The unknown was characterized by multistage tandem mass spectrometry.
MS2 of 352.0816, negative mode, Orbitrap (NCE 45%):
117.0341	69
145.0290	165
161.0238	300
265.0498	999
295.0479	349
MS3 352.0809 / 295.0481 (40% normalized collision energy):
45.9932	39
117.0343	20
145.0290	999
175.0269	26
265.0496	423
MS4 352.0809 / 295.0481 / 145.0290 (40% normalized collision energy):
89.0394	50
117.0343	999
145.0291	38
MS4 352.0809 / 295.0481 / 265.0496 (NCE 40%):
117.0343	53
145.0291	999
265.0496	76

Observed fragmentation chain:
C19H14NO6-, minus C3H5O gives C16H9NO5-, minus C7H4NO3 gives C9H5O2-
C19H14NO6-, minus C3H5O gives C16H9NO5-, minus NO gives C16H9O4-
adduct	[M-H]-
formula	C19H15NO6
class	Phenylpropanoids and polyketides > Coumarins and derivatives > Hydroxycoumarins
smiles	CC(=O)CC(c1ccc([N+](=O)[O-])cc1)c1c(O)c2ccccc2oc1=O
name	Acenocoumarol
